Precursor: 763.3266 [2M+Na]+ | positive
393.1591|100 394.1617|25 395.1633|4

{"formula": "C21H23FN2O3", "instrument": "Bruker timsTOF Pro 2", "collision_energy": "20 eV", "ccs": "273.4"}
